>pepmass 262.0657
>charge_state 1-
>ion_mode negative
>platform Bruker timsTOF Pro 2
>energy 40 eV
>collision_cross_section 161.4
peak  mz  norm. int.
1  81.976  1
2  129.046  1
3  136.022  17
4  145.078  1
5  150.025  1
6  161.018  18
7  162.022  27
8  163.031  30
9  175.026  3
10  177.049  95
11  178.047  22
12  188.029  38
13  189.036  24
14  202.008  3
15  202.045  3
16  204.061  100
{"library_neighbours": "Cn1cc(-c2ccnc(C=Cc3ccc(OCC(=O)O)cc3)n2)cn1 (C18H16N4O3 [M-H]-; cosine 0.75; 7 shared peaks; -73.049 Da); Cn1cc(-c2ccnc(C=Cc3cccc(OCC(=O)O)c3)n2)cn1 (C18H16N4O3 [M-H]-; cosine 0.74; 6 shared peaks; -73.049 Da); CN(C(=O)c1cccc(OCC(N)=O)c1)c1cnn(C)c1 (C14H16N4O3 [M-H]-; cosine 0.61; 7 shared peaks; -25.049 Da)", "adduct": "[M-H]-", "neutral_mass": "263.0728", "candidate_formulas": "C12H13N3O2S (+0.5 ppm), C8H16ClF2NO4 (-2.3 ppm), C9H12ClF2N5 (-7.4 ppm), C10H12F3N3S (+9.8 ppm); 30 CHNOPSFCl formulas within 10 ppm", "formula": "C12H13N3O2S", "smiles": "c1c(CC)sc2ncnc(NC3CCOC3=O)c12"}
